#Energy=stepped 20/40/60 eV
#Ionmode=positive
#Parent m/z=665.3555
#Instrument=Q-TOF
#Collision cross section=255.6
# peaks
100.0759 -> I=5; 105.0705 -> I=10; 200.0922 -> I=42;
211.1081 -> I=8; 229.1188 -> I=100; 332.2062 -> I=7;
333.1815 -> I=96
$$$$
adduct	[2M+H]+
neutral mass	332.1736
formula	C18H24N2O4
fragments	333.1815 C18H25N2O4+, 229.1188 C10H17N2O4+, 211.1081 C10H15N2O3+, 200.0922 C9H14NO4+, 105.0705 C8H9+
smiles	CC(c1ccccc1)N1CC(C(=O)N2CC(O)CC2CO)CC1=O
